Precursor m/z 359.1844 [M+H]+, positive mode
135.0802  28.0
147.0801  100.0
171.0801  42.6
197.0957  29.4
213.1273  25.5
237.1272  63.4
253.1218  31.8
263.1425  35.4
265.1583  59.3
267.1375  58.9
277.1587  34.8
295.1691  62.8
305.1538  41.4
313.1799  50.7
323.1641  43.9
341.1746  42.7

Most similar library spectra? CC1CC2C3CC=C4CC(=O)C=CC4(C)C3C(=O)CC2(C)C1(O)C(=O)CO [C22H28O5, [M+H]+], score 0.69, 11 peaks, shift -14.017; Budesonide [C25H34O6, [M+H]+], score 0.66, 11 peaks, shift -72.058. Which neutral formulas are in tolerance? C16H27ClN4O3 (-0.1 ppm), C16H26F4O4 (+1.1 ppm), C22H27FOS (+1.3 ppm), C21H26O5 (-2.5 ppm), C25H26S (+4.5 ppm); 31 CHNOPSFCl formulas within 5 ppm. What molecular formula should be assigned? C21H26O5. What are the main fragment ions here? 341.1746 C21H25O4+; 323.1641 C21H23O3+; 313.1799 C20H25O3+; 295.1691 C20H23O2+; 267.1375 C18H19O2+; 265.1583 C19H21O+; 237.1272 C17H17O+; 147.0801 C10H11O+. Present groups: ketone; alcohol; steroid-type tetracycle. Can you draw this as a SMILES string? CC12C=CC(=O)C=C1CCC1C2C(=O)CC2(C)C1CCC2(O)C(=O)CO. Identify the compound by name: prednisone. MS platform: Orbitrap ID-X. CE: 20% (normalized).
